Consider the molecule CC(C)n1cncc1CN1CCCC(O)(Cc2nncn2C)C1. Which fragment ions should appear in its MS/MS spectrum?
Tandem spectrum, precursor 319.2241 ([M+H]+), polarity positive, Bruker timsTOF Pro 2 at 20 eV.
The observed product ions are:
s (>30%)	123.092 319.225
m (5-30%)	81.045 209.140
w (<5%)	222.160
